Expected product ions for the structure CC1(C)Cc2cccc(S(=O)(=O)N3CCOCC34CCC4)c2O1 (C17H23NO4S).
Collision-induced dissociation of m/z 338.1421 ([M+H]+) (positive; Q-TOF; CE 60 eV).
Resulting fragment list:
  (77.0387,18)
  (91.0545,100)
  (103.0545,16)
  (107.0491,19)
  (117.0705,30)
  (119.0859,32)
  (131.0496,33)
  (132.0571,27)
CCS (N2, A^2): 169.3
